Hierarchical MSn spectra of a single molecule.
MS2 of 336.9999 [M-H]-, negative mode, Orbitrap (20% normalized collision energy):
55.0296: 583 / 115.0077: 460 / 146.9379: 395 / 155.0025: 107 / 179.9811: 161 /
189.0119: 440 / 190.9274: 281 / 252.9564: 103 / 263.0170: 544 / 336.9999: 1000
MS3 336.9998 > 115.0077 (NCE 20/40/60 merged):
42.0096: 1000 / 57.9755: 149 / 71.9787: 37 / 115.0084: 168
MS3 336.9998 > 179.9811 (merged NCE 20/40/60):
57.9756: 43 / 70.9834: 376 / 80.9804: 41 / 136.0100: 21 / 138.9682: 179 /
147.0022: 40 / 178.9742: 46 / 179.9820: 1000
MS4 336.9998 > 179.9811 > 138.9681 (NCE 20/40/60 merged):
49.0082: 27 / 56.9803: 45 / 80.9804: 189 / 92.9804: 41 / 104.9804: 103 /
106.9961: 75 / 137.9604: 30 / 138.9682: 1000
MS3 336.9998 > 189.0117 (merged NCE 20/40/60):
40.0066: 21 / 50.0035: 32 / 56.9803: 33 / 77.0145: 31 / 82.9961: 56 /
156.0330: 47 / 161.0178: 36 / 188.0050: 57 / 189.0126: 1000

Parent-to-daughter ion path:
C11H9N6OS3- -(C9H6N2OS2)-> C2H3N4S-
C11H9N6OS3- -(C4H5N4OS)-> C7H4N2S2- -(CHN2)-> C6H3S2-
Question: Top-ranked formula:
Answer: C11H10N6OS3
Question: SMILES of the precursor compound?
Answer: c1(-c2cccs2)csc(NC(=O)CSc2nnnn2C)n1
